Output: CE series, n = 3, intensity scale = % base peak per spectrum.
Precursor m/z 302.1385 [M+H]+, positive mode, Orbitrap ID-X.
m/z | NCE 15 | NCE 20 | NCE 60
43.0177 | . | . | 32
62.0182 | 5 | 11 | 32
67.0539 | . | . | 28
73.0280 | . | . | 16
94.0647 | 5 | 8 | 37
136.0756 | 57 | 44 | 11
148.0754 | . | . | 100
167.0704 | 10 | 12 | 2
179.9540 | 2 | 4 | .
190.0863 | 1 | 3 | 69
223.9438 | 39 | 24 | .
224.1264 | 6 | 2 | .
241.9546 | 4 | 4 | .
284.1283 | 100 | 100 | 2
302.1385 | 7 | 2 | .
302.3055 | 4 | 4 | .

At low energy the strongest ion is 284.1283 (C17H18NO3+), but at high energy 148.0754 (C9H10NO+) outgrows it.
- Note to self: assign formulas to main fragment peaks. 284.1283 C17H18NO3+, 190.0863 C11H12NO2+, 167.0704 C9H11O3+, 148.0754 C9H10NO+, 136.0756 C8H10NO+, 94.0647 C6H8N+, 73.0280 C3H5O2+, 67.0539 C5H7+
- Which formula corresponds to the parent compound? C17H19NO4
- Enter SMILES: CC(=O)c1cccc(NC(=O)C2C3CCC(C3)C2C(=O)O)c1
